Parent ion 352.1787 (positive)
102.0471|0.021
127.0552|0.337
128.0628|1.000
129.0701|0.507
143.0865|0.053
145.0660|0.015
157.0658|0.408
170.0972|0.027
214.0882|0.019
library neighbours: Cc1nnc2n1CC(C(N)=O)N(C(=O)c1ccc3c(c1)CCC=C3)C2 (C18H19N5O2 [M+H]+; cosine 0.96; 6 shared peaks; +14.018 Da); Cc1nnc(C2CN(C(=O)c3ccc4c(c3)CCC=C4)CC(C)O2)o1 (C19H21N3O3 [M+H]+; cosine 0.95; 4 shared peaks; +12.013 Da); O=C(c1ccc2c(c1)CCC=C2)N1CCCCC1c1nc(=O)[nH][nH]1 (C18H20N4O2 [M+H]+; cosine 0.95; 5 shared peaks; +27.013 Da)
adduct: [M+H]+
neutral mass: 351.1695
formula: C19H21N5O2
precursor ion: C19H22N5O2+
smiles: CNC(=O)C1Cn2c(C)nnc2CN1C(=O)c1ccc2c(c1)CCC=C2
instrument: Bruker timsTOF Pro 2
collision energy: 60 eV
ccs: 269.4
